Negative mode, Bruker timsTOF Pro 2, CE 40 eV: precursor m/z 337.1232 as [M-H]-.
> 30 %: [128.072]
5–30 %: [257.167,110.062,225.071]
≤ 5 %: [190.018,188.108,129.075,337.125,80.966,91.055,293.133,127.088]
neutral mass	338.1300
formula	C16H22N2O4S
rdbe	7
groups	carboxylic acid; sulfonamide; benzene ring; piperidine
smiles	O=C(O)C1CCCN(S(=O)(=O)NCC2CC2c2ccccc2)C1
